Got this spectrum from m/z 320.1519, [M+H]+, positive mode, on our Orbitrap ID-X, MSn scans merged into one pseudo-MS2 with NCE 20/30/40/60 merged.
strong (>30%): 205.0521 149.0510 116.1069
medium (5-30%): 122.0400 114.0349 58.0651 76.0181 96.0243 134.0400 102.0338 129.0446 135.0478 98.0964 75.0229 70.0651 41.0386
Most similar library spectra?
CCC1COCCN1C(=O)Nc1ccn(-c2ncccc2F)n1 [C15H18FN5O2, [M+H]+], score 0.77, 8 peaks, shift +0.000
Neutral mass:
319.1445
Candidate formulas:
C15H18FN5O2 (+0.5 ppm), C11H23F2NO7 (+1.1 ppm), C9H24Cl2FN7 (-2.5 ppm), C12H19F2N5O3 (-3.0 ppm), C10H19ClFN9 (+3.2 ppm); 16 CHNOPSFCl formulas within 5 ppm
Formula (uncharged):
C15H18FN5O2
Determine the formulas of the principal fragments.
205.0521 C9H6FN4O+, 116.1069 C6H14NO+, 96.0243 C5H3FN+, 76.0181 C5H2N+, 58.0651 C3H8N+
Notes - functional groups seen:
urea; pyridine; pyrazole; aryl fluoride
Inferred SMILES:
CC1COCCCN1C(=O)Nc1ccn(-c2ncccc2F)n1
